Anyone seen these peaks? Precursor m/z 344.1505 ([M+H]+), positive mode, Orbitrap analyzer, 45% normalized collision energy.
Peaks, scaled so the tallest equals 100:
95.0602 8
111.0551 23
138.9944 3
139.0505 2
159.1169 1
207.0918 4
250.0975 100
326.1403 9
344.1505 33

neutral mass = 343.1433
formula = C20H17N5O
fragments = 326.1403 C20H16N5+, 250.0975 C15H12N3O+, 95.0602 C5H7N2+
neutral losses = H2O (water) to 326.1403
rdbe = 15
smiles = c1ccc(C)c2nc(-c3cccc(NC(=O)c4cncc(C)n4)c3)cn12
